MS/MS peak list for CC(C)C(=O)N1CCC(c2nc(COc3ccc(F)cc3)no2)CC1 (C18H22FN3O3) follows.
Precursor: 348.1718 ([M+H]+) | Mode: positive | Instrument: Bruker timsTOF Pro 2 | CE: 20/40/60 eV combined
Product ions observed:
77.039 [4] [C6H5+] 84.081 [30] [C5H10N+] 94.065 [10] [C6H8N+] 95.029 [14] [C6H4F+] 97.045 [8] [C6H6F+] 112.076 [67] [C6H10NO+] 125.040 [9] [C7H6FO+] 126.037 [4] 150.036 [14] 167.062 [36] [C8H8FN2O+] 278.131 [100] [C14H17FN3O2+] 348.173 [94] [C18H23FN3O3+]
CCS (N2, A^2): 174.6
